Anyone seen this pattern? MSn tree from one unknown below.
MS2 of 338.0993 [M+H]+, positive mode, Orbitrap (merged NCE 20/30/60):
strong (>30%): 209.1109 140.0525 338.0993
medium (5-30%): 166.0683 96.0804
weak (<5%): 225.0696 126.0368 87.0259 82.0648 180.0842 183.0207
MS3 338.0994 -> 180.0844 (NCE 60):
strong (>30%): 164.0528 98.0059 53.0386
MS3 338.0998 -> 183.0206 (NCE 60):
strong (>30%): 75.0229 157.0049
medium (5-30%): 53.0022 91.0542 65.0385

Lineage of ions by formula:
C15H20N3O2S2+ -(C5H6N2O2S)-> C10H14NS+
What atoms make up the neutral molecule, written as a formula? C15H19N3O2S2
Proposed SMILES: Cc1nc(C2CCCN(Cc3nc(C(=O)O)cs3)C2)sc1C
